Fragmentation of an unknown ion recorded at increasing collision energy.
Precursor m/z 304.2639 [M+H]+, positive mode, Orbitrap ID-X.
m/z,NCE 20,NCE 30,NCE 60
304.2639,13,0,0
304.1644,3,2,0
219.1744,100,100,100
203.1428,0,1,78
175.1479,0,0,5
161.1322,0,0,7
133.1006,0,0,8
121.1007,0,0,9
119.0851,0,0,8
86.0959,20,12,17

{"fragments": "219.1744 C15H23O+; 203.1428 C14H19O+; 86.0959 C5H12N+", "formula": "C20H33NO", "smiles": "CC(C)(C)c1cc(CN2CCCCC2)cc(C(C)(C)C)c1O"}
